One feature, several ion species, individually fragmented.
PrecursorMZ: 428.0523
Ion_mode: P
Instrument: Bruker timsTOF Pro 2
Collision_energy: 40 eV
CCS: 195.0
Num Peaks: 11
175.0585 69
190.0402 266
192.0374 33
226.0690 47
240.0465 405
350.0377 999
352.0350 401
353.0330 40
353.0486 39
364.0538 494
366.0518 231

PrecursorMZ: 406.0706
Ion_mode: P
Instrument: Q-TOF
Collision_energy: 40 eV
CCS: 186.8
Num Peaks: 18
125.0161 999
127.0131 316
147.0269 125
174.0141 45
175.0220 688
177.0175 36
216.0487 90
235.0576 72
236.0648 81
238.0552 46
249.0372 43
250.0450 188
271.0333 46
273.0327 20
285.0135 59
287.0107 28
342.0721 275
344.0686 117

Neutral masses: 405.0631 from 428.0523 as [M+Na]+, 405.0633 from 406.0706 as [M+H]+.
- Molecular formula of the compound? C20H20ClNO2S2
- Interpreted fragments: from the [M+H]+ precursor, 342.0721 C19H17ClNOS+; 216.0487 C12H10NOS+; 175.0220 C10H7OS+; 147.0269 C9H7S+; 125.0161 C7H6Cl+
- Structure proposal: CCN(Cc1cccc(Cl)c1)C(=O)c1sc2ccccc2c1CS(C)=O
